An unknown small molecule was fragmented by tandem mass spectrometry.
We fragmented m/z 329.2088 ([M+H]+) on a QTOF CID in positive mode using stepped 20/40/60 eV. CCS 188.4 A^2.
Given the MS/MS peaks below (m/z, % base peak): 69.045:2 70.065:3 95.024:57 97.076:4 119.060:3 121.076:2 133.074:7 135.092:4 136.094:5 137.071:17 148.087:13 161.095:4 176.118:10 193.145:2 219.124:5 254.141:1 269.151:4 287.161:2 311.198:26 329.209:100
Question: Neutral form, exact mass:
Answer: 328.2012
Question: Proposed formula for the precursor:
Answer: C17H25N6O+
Question: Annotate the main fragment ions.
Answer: 311.198 C17H23N6+; 137.071 C7H9N2O+; 95.024 C4H3N2O+
Question: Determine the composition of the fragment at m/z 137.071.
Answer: C7H9N2O+
Question: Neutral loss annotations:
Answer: H2O (water) to 311.198
Question: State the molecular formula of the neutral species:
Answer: C17H24N6O
Question: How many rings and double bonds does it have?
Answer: 9
Question: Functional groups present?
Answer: amide, tertiary amine, aniline nitrogen, pyridine, piperazine, pyrazole
Question: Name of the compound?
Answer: N-[5-(4-methylpiperazin-1-yl)pyridin-2-yl]-1-(propan-2-yl)-1H-pyrazole-4-carboxamide
Question: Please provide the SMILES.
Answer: CC(C)n1cc(C(=O)Nc2ccc(N3CCN(C)CC3)cn2)cn1
